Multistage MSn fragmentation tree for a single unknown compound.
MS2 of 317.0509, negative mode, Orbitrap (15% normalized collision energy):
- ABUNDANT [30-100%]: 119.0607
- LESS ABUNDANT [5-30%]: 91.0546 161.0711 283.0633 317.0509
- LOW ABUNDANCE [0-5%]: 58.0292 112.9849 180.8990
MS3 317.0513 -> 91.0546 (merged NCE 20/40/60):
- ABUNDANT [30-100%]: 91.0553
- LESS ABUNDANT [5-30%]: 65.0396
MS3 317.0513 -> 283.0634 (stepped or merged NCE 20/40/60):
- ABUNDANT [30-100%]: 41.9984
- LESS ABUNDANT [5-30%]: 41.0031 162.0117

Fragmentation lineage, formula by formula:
C16H14ClN2OS- -(C9H7ClN2OS)-> C7H7-
C16H14ClN2OS- -(H2S)-> C16H12ClN2O-
1. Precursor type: [M-H]-
2. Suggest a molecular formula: C16H15ClN2OS
3. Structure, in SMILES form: c1(CSCC(=O)NN=Cc2ccccc2)ccc(Cl)cc1
